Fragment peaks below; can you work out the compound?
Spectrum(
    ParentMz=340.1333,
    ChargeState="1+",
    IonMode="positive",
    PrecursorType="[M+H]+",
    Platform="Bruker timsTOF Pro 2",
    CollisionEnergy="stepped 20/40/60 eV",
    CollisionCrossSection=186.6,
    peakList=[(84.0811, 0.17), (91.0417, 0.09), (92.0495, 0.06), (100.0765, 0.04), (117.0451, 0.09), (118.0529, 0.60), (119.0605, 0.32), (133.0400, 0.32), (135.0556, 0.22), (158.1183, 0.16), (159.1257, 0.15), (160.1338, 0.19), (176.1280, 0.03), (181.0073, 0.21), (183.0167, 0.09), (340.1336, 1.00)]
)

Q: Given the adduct [M+H]+, what is the neutral mass? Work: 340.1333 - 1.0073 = 339.1260 Da.
Candidates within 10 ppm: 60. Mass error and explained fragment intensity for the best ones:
C14H19FN5O2P 0.0 ppm, 97%
C15H21N3O4S +2.2 ppm, 97%
C9H22N7O3PS +5.2 ppm, 78%
Tie-break: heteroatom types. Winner C15H21N3O4S (+2.2 ppm, RDBE 7); runner-up C14H19FN5O2P needs more element kinds.
Annotated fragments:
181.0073 C7H5N2O2S+, loss of C8H17NO2
160.1338 C8H18NO2+, loss of C7H4N2O2S
159.1257 C8H17NO2+, loss of C7H5N2O2S
158.1183 C8H16NO2+, loss of C7H6N2O2S
119.0605 C7H7N2+, loss of C8H15NO4S
118.0529 C7H6N2+, loss of C8H16NO4S
84.0811 C5H10N+, loss of C10H12N2O4S
Substructures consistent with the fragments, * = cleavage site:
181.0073 *S(=O)(=O)c1c[nH]c2ncccc12
160.1338 *N1CC(COC)OC(C)(C)C1
159.1257 *N1CC(COC)OC(C)(C)C1
158.1183 *N1CC(COC)OC(C)(C)C1
Taken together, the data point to C1(C)(C)CN(S(=O)(=O)c2c[nH]c3ncccc23)CC(COC)O1 (C15H21N3O4S).
